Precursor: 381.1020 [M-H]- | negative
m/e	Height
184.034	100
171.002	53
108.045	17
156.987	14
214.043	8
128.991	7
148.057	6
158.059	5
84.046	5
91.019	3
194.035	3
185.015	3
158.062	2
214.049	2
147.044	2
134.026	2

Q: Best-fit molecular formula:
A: C18H20ClFN2O4
Q: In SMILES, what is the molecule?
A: COCC(NC(=O)N1CCOC(c2ccc(F)c(Cl)c2)C1)c1ccco1
Q: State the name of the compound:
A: 2-(3-chloro-4-fluorophenyl)-N-[1-(furan-2-yl)-2-methoxyethyl]morpholine-4-carboxamide
Q: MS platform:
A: Bruker timsTOF Pro 2
Q: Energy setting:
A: 40 eV
Q: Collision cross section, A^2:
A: 190.9
